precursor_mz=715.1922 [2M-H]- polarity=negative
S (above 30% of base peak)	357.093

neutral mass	358.0999
formula	C15H19FN2O5S
precursor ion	C30H37F2N4O10S2-
instrument	Bruker timsTOF Pro 2
collision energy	20 eV
ccs	241.5
